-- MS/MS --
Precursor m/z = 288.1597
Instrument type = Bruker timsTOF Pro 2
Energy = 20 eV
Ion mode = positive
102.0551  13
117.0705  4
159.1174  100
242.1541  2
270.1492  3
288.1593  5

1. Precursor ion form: [M+H]+
2. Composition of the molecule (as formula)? C17H21NO3
3. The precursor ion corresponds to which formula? C17H22NO3+
4. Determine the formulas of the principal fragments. 159.1174 C12H15+, 117.0705 C9H9+, 102.0551 C4H8NO2+
5. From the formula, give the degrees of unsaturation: 8
6. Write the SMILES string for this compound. CC1(C)CCC(C(=O)NC2(C(=O)O)CC2)c2ccccc21
